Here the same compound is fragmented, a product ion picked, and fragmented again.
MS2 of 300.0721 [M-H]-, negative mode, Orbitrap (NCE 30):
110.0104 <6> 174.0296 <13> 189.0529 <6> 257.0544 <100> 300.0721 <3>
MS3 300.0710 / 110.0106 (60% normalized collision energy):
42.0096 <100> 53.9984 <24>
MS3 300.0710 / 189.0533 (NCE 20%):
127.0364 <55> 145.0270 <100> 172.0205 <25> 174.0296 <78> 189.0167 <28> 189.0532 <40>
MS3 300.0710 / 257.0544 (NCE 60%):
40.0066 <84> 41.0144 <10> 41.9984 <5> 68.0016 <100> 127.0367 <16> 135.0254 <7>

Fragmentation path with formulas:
C11H9F3N5O2-, minus C9H9F3O gives C2N5O-
C11H9F3N5O2-, minus C2HN5O gives C9H8F3O-
- Suggest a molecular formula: C11H10F3N5O2
- Putative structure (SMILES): C(F)(F)(F)c1ccccc1C(OC)C(=O)Nc1nn[nH]n1
